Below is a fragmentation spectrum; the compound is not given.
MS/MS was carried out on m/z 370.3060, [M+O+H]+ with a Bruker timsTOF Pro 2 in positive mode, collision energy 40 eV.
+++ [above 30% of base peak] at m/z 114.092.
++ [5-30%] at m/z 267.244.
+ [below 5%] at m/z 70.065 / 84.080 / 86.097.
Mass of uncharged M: 353.3042. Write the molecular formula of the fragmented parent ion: C20H40N3O3+. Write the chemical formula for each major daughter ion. 267.244 C16H31N2O+, 114.092 C6H12NO+. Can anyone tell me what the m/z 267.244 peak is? C16H31N2O+. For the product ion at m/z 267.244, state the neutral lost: C4H9NO2. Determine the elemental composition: C20H39N3O2. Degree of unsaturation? 3. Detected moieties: secondary amine; tertiary amine; piperidine; morpholine. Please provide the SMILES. C(CN1CCOCC1)N1CCC(NCC2CCOC2C(C)(C)C)CC1.
